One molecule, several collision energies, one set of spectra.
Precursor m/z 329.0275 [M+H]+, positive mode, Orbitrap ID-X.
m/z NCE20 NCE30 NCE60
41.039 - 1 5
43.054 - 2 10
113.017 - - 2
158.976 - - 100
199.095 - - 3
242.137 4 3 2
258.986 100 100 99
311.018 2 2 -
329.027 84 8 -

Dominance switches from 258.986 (C10H9Cl2N2S+) to 158.976 (C7H5Cl2+) across the collision energy range.
Question: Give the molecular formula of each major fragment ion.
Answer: 258.986 C10H9Cl2N2S+, 158.976 C7H5Cl2+, 43.054 C3H7+
Question: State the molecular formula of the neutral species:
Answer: C14H14Cl2N2OS
Question: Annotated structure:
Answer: c1(NC(=O)C(C)C)ncc(Cc2cccc(Cl)c2Cl)s1
